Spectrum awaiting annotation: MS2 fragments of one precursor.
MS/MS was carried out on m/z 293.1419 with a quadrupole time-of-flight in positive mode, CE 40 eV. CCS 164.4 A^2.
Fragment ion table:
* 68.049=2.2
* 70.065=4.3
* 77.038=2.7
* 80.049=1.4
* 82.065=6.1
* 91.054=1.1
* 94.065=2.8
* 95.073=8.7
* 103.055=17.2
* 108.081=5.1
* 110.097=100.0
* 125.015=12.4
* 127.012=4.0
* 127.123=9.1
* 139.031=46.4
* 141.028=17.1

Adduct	[M+H]+
Formula	C16H21ClN2O
Groups	amide, tertiary amine, benzene ring, pyrrolidine, aryl chloride
Smiles	O=C(CCc1ccccc1Cl)NC1CCN(C2CC2)C1
